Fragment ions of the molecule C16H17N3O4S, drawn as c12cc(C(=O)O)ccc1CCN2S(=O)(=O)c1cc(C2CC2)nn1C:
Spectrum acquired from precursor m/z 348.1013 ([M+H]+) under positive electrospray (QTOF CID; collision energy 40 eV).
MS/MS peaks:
```text
187.055   100.0
123.092   62.1
95.061   60.3
163.064   47.8
121.077   38.2
118.066   34.2
81.058   34.1
144.045   23.8
80.050   21.8
162.056   21.6
117.058   16.3
159.023   15.5
```
CCS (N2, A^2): 178.1
